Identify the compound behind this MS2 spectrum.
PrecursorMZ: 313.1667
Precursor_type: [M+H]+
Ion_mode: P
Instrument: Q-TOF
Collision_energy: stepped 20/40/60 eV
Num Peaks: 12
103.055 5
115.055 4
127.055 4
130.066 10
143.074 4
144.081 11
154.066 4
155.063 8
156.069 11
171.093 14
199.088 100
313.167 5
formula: C17H20N4O2
smiles: Cc1ccc(C(=O)NC2(C)CCNC2=O)cc1-c1cnn(C)c1
